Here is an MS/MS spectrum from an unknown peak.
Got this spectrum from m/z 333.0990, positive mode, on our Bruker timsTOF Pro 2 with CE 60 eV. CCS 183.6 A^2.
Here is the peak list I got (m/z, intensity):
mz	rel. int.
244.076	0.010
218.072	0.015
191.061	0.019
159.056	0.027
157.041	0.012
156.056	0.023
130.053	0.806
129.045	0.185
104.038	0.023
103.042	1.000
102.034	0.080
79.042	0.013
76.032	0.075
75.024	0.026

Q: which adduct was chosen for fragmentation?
[M+H]+
Provide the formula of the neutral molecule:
C18H12N4O3
Proper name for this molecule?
methyl 3-[5-(1,6-naphthyridin-4-yl)-1,2,4-oxadiazol-3-yl]benzoate
Report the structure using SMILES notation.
COC(=O)c1cccc(-c2noc(-c3ccnc4ccncc34)n2)c1
